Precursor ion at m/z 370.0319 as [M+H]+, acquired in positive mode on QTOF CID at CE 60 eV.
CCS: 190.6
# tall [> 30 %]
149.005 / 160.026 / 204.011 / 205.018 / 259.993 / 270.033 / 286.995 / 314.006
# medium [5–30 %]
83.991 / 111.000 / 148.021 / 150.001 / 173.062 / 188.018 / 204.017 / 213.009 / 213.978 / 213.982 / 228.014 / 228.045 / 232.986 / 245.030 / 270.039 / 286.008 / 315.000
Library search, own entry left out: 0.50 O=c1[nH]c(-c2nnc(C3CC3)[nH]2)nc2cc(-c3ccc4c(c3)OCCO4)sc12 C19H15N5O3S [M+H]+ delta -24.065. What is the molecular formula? C17H11N3O3S2. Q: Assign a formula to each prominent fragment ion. 314.006 C14H8N3O2S2+; 83.991 C3H2NS+. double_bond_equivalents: 14. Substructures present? benzene ring, thiophene, thiazole, pyrimidine. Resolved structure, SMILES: O=c1[nH]c(-c2cncs2)nc2cc(-c3ccc4c(c3)OCCO4)sc12. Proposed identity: 6-(2,3-dihydro-1,4-benzodioxin-6-yl)-2-(1,3-thiazol-5-yl)-3H,4H-thieno[3,2-d]pyrimidin-4-one.
